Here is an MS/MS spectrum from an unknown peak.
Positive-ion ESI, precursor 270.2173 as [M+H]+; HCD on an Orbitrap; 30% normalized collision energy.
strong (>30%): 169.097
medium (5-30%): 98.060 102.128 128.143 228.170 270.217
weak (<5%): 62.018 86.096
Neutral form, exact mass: 269.2103. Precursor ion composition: C14H28N3O2+. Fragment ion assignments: 228.170 C11H22N3O2+, 169.097 C8H13N2O2+, 128.143 C8H18N+, 102.128 C6H16N+, 98.060 C5H8NO+. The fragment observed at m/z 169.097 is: C8H13N2O2+. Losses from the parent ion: C3H6 (propene) to 228.170. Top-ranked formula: C14H27N3O2. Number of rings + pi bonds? 3. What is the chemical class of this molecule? Carboxylic acids and derivatives / Amino acids, peptides, and analogues. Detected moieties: amide, lactam, tertiary amine. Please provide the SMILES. CC(C)N(CCNC(=O)CN1CCCC1=O)C(C)C. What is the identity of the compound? pramiracetam.
